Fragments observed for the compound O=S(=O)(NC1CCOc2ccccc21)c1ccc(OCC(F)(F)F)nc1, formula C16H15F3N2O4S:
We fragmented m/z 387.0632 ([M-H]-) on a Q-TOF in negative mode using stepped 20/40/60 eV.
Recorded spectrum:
m_z:76.019 I:5 annotation:C5H2N-, m_z:99.006 I:9 annotation:C2H2F3O-, m_z:118.030 I:6 annotation:C7H4NO-, m_z:176.033 I:52 annotation:C7H5F3NO-, m_z:239.995 I:55 annotation:C7H5F3NO3S-, m_z:295.070 I:8, m_z:359.033 I:42 annotation:C14H10F3N2O4S-, m_z:387.063 I:100 annotation:C16H14F3N2O4S-
